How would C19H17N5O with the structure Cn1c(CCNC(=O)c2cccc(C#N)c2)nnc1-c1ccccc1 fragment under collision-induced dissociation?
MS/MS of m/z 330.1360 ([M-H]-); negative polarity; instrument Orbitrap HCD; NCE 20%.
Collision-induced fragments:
ABUNDANT (above 30% of base peak):
145.040 330.136
LESS ABUNDANT (5-30%):
41.998 102.034 172.088
